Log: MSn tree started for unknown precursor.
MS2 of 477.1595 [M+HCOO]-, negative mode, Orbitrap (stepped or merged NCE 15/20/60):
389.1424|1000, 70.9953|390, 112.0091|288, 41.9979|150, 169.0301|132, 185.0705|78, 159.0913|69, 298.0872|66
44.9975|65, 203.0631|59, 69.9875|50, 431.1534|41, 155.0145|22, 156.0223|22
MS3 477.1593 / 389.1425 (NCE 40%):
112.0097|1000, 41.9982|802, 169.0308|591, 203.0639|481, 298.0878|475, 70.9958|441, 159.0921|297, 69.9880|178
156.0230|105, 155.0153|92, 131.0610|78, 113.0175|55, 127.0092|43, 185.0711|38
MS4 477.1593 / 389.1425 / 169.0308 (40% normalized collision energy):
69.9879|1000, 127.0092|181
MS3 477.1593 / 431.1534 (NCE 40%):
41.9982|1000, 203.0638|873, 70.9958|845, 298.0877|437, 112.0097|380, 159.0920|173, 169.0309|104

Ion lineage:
C25H25N4O4S-, minus C3H4O3 gives C22H21N4OS-, minus C16H14N gives C6H7N3OS-
C25H25N4O4S-, minus CH2O2 gives C24H23N4O2S-
Formula: C24H24N4O2S
Name: 2-[acetyl(benzyl)amino]-N-[2-(1H-indol-3-yl)ethyl]-4-methyl-1,3-thiazole-5-carboxamide
Smiles: CC(=O)N(Cc1ccccc1)c1nc(C)c(C(=O)NCCc2c[nH]c3ccccc23)s1
